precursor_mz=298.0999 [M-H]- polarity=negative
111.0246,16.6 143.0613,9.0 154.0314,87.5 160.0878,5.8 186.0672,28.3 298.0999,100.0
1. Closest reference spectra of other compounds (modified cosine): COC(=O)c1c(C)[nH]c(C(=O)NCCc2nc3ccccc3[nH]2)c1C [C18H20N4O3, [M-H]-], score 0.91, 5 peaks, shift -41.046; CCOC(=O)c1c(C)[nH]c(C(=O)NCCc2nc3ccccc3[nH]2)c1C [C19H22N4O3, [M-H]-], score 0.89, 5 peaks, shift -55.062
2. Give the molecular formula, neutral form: C16H14FN3O2
3. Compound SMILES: O=C(NCCc1nc2ccccc2[nH]1)c1c(O)cccc1F
4. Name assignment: N-[2-(1H-1,3-benzodiazol-2-yl)ethyl]-2-fluoro-6-hydroxybenzamide
5. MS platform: Bruker timsTOF Pro 2
6. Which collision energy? 20 eV
7. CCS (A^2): 174.9
